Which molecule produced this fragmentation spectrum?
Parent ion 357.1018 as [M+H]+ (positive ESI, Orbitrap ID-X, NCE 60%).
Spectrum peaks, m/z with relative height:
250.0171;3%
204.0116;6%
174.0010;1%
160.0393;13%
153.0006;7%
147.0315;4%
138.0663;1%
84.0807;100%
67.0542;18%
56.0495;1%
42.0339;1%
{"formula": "C17H16N4O3S", "smiles": "NC1(c2noc(-c3csc(-c4ccc5c(c4)OCO5)n3)n2)CCCC1"}
